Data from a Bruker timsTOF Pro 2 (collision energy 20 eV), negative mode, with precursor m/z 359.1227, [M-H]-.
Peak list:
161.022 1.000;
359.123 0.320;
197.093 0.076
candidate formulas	C16H19F3N2O4 (+0.8 ppm), C22H20N2OS (+1.0 ppm), C16H25ClN2O3S (+7.0 ppm), C17H18ClFN6 (+9.5 ppm), C19H16N6O2 (-9.7 ppm); 95 CHNOPSFCl formulas within 10 ppm
formula	C16H19F3N2O4
precursor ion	C16H18F3N2O4-
fragments	197.093 C9H13N2O3-; 161.022 C7H4F3O-
smiles	O=C(CN1CCCC1C(=O)O)NCCOc1ccc(C(F)(F)F)cc1
